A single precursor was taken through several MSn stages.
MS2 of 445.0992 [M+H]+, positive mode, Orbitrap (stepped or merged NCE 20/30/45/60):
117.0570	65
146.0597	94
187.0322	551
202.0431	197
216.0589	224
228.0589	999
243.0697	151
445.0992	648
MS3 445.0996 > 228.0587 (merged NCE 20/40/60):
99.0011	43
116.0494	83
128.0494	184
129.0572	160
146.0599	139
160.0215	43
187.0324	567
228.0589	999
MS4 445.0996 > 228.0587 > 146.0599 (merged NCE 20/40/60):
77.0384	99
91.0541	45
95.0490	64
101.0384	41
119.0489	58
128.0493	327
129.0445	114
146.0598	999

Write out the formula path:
C20H21N4O4S2+ -(C8H11NO4S)-> C12H10N3S+
Elemental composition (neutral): C20H20N4O4S2. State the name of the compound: 2,5-DIMETHOXY-N-({2-METHYL-6-PHENYLIMIDAZO[2,1-B][1,3,4]THIADIAZOL-5-YL}METHYL)BENZENE-1-SULFONAMIDE. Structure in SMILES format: COc1ccc(OC)c(S(=O)(=O)NCc2c(-c3ccccc3)nc3sc(C)nn23)c1.
